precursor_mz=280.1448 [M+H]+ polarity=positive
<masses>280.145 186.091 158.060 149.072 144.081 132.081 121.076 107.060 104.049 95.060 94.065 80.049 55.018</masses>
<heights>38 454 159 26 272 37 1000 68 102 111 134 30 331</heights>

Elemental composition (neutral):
C17H17N3O
Compound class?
N-alkylindoles
What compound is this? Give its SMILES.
Cn1cc(C(=O)C2CCc3nc[nH]c3C2)c2ccccc21
Known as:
Ramosetron
Instrument:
Orbitrap ID-X
Which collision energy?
NCE 45
